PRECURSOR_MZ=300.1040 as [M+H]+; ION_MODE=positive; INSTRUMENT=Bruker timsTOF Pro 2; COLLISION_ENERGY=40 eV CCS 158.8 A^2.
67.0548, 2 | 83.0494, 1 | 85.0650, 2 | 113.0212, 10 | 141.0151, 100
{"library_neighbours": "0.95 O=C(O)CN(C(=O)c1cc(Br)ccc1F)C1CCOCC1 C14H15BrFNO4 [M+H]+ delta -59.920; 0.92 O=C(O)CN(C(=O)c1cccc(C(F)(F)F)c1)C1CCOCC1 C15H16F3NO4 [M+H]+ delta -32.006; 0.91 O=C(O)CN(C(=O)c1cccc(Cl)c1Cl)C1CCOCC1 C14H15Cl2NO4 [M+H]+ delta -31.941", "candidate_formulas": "C11H20Cl2FN3O (-0.1 ppm), C14H15F2NO4 (-0.6 ppm), C14H19Cl2N3 (+3.7 ppm), C12H23ClFNS2 (+7.6 ppm); 40 CHNOPSFCl formulas within 10 ppm", "formula": "C14H15F2NO4", "groups": "carboxylic acid, amide, benzene ring, aryl fluoride", "smiles": "O=C(O)CN(C(=O)c1cc(F)ccc1F)C1CCOCC1", "name": "2-[1-(2,5-difluorophenyl)-N-(oxan-4-yl)formamido]acetic acid"}
